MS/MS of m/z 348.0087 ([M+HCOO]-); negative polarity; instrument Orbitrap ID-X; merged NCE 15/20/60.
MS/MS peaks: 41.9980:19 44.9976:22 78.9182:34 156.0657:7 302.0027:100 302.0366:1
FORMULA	C11H14BrNO4
SMILES	O=C(NCC1(O)CCOCC1)c1ccc(Br)o1
